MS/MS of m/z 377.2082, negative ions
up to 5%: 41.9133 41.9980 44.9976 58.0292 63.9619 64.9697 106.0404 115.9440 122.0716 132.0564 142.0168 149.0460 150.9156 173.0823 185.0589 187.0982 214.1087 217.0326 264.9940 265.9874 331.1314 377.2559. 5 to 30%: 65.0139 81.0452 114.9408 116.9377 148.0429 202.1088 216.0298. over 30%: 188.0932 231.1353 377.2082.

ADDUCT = [M-H]-
CANDIDATE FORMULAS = C20H30N2O5 (0.0 ppm), C19H36FO2PS (-0.8 ppm), C21H34N2S2 (-2.3 ppm), C21H26N6O (-3.5 ppm), C18H35O6P (-4.4 ppm); 25 CHNOPSFCl formulas within 5 ppm
FORMULA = C21H26N6O
FRAGMENTS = 231.1353 C11H15N6-, 214.1087 C11H12N5-, 202.1088 C10H12N5-, 188.0932 C9H10N5-, 106.0404 C5H4N3-, 81.0452 C4H5N2-, 65.0139 C3HN2-, 58.0292 C2H4NO-
SMILES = Cc1nc(NCCNC(=O)CCCc2ccccc2)cc(-n2ccnc2C)n1
INSTRUMENT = Orbitrap ID-X
COLLISION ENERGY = merged NCE 20/45/60
